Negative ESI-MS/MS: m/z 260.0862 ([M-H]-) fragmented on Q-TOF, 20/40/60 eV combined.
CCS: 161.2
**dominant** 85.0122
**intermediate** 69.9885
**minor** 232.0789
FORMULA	C13H15N3OS
SMILES	CCc1nnsc1C(=O)Nc1ccc(C)cc1C
